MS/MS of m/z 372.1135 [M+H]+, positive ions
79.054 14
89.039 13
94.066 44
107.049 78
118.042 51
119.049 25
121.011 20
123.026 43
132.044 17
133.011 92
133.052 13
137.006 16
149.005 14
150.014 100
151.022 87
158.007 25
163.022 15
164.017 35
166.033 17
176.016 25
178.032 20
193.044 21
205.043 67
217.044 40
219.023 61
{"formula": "C17H17N5O3S", "precursor_ion": "C17H18N5O3S+", "smiles": "CC1(Cn2cc(C(=O)Nc3nc(-c4cccc(O)c4)cs3)nn2)COC1", "instrument": "Bruker timsTOF Pro 2", "collision_energy": "60 eV", "ccs": "196.3"}
